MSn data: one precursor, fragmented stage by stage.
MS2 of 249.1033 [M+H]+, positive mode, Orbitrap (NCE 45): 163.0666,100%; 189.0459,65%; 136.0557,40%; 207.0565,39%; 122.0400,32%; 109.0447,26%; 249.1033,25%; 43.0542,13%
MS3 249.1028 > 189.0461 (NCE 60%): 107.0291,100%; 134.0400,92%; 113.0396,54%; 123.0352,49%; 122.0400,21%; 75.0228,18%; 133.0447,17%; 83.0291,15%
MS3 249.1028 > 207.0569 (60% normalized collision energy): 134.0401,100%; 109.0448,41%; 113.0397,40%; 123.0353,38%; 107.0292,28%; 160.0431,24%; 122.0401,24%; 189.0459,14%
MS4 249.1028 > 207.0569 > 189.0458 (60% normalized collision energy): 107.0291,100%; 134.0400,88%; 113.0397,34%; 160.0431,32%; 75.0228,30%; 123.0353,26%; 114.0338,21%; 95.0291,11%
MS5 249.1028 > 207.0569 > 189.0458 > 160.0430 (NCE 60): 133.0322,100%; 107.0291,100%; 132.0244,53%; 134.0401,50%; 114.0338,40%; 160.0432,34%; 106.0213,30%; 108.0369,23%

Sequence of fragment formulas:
C13H14FN2O2+ -(C3H8O)-> C10H6FN2O+
C13H14FN2O2+ -(C3H6)-> C10H8FN2O2+ -(H2O)-> C10H6FN2O+ -(CHO)-> C9H5FN2+
Q: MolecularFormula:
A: C13H13FN2O2
Q: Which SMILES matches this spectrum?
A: CC(C)c1c(C(=O)O)cnn1-c1ccc(F)cc1
Q: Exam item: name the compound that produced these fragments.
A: 1-(4-fluorophenyl)-5-(propan-2-yl)-1H-pyrazole-4-carboxylic acid
